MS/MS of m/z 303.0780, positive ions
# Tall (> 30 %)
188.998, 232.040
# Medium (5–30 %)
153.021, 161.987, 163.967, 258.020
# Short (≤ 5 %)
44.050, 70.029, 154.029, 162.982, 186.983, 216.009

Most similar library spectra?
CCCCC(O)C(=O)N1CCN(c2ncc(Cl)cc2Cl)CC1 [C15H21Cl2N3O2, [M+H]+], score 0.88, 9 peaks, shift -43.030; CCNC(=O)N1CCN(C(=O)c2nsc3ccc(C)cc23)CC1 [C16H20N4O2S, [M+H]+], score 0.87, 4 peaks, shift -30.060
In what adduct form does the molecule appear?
[M+H]+
Possible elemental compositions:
C12H16Cl2N4O (+2.0 ppm), C11H16ClN4O2P (+2.6 ppm), C12H24Cl2S2 (+3.6 ppm), C18H10F4 (-3.8 ppm); 30 CHNOPSFCl formulas within 5 ppm
Chemical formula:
C12H16Cl2N4O
Give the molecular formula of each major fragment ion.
232.040 C9H12Cl2N3+, 188.998 C7H7Cl2N2+, 153.021 C7H6ClN2+
Top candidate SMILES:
CCNC(=O)N1CCN(c2ncc(Cl)cc2Cl)CC1
Instrument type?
Orbitrap ID-X
Collision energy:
merged NCE 15/20/60
